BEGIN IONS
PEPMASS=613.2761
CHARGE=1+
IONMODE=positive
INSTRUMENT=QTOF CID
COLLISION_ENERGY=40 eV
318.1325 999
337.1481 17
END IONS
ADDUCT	[2M+Na]+
FORMULA	C16H17N5O
